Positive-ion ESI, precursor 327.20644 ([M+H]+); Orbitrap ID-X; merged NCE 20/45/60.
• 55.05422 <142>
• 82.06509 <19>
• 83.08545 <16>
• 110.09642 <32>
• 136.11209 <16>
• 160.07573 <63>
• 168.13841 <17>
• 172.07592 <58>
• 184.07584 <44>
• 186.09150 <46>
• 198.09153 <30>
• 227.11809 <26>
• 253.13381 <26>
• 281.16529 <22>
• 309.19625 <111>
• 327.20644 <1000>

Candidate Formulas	C10H24F2N8O2 (+0.4 ppm), C20H26N2O2 (-0.8 ppm), C17H30ClF3 (+1.1 ppm), C15H29F3N2S (-3.7 ppm), C14H32Cl2N4 (-3.8 ppm); 13 CHNOPSFCl formulas within 5 ppm
Formula	C20H26N2O2
Precursor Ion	C20H27N2O2+
Neutral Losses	H2O (water) to 309.19625
Class	Alkaloids and derivatives > Cinchona alkaloids
Np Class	Alkaloids > Tryptophan alkaloids
Smiles	CCC1CN2CCC1CC2C(O)c1ccnc2ccc(OC)cc12
Name	Hydroquinine
Main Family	Rubiaceae
